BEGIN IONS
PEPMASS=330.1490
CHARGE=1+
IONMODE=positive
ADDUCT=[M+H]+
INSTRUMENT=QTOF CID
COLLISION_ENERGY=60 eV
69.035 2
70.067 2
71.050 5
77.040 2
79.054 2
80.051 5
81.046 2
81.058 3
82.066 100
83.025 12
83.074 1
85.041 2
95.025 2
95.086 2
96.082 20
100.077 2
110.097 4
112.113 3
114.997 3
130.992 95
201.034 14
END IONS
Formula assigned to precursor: C14H24N3O4S+
Give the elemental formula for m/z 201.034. C7H9N2O3S+
Which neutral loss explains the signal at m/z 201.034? C7H15NO
What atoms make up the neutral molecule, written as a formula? C14H23N3O4S
What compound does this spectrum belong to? 4-ethyl-1-{[1-(oxolan-3-yl)-1H-pyrazol-4-yl]sulfonyl}piperidin-4-ol
Candidate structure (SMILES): c1nn(C2CCOC2)cc1S(=O)(=O)N1CCC(O)(CC)CC1
